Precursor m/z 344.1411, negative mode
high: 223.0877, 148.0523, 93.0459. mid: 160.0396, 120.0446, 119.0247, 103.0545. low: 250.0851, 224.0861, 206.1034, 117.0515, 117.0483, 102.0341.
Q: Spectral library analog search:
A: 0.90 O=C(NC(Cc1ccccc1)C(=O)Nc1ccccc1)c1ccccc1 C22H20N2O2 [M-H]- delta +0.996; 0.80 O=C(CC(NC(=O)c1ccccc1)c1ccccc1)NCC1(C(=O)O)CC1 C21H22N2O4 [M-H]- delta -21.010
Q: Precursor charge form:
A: [M-H]-
Q: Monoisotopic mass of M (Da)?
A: 345.1477
Q: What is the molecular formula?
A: C21H19N3O2
Q: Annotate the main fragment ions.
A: 250.0851 C16H12NO2-, 223.0877 C14H11N2O-, 160.0396 C9H6NO2-, 148.0523 C7H6N3O-, 120.0446 C7H6NO-, 119.0247 C6H3N2O-, 103.0545 C8H7-, 93.0459 C5H5N2-
Q: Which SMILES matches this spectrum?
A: O=C(NC(Cc1ccccc1)C(=O)Nc1cccnc1)c1ccccc1
Q: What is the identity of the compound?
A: 3-phenyl-2-(phenylformamido)-N-(pyridin-3-yl)propanamide
Q: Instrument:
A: Bruker timsTOF Pro 2
Q: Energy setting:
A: 40 eV
Q: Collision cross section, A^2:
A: 184.6
